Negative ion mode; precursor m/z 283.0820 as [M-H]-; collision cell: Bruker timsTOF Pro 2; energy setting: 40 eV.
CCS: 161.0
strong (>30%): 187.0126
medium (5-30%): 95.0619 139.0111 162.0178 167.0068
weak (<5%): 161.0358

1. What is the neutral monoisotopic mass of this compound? 284.0885
2. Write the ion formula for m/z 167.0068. C7HF2N2O-
3. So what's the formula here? C12H11F3N4O
4. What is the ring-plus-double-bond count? 8
5. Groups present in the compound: amide, pyridine, pyrazole, trifluoromethyl
6. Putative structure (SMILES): Cc1cc(C(=O)Nc2cc(C(F)(F)F)ccn2)n(C)n1
7. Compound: 1,3-dimethyl-N-[4-(trifluoromethyl)pyridin-2-yl]-1H-pyrazole-5-carboxamide
